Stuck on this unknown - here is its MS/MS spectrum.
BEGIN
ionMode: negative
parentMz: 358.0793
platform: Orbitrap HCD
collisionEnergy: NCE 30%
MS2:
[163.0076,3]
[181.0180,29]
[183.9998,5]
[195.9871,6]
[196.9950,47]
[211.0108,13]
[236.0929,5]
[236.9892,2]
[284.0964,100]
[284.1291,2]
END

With [M-H]- as the ion type, we get M = 358.0793 + 1.0073 = 359.0866.
My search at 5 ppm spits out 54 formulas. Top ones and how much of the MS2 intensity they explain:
C13H15F2N5O3S +0.6 ppm, 97%
C16H17N5OS2 -2.4 ppm, 99%
C10H16F3N5O4S -2.6 ppm, 97%
Since C16H17N5OS2 explains more fragment intensity than any rival, it was chosen (-2.4 ppm, RDBE 11).
With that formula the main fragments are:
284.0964 C14H14N5S-, loss of C2H2OS
211.0108 C7H7N4S2-, loss of C9H9NO
196.9950 C6H5N4S2-, loss of C10H11NO
183.9998 C6H6N3S2-, loss of C10H10N2O
Observed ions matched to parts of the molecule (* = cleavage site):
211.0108 *CSc1nc(N)nc(SC)c1C#N
196.9950 *Sc1nc(N)nc(SC)c1C#N
183.9998 *CSc1nc(N)nc(SC)c1*
The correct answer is 2-{[2-amino-5-cyano-6-(methylsulfanyl)-4-pyrimidinyl]sulfanyl}-N-(2,6-dimethylphenyl)acetamide, C16H17N5OS2, SMILES CSc1nc(N)nc(SCC(=O)Nc2c(C)cccc2C)c1C#N.
